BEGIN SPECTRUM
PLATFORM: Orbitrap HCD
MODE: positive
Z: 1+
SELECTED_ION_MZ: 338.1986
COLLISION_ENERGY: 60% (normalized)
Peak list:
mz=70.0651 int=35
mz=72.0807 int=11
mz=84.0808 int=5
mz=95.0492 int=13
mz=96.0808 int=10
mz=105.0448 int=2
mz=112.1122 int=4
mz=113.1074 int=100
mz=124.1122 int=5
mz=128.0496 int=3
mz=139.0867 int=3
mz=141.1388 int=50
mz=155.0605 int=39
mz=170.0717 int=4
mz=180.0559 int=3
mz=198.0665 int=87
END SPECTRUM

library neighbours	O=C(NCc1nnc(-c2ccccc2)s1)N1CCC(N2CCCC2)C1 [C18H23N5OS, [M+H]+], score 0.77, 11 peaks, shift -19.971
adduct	[M+H]+
candidate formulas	C16H24FN5O2 (-0.2 ppm), C17H28N3O2P (-1.8 ppm), C19H23N5O (+3.2 ppm), C11H24F5N5O (+3.6 ppm); 11 CHNOPSFCl formulas within 5 ppm
formula	C19H23N5O
fragments	198.0665 C11H8N3O+, 141.1388 C8H17N2+, 113.1074 C6H13N2+
diagnostic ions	70.0651 = pyrrolinium (proline/pyrrolidine immonium)
rdbe	11
smiles	O=C(Nc1ccc(-c2ccccc2)nn1)N1CCC(N2CCCC2)C1
